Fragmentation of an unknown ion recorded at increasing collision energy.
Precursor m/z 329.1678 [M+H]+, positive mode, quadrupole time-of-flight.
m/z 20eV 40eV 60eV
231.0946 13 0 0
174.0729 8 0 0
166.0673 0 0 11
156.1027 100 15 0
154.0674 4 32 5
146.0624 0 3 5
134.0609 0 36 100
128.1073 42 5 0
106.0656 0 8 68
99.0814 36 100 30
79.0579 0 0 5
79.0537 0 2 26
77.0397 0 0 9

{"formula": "C16H22F2N2O3", "name": "N-({[2-(difluoromethoxy)-6-methylphenyl]carbamoyl}methyl)-3,3-dimethylbutanamide", "smiles": "Cc1cccc(OC(F)F)c1NC(=O)CNC(=O)CC(C)(C)C"}
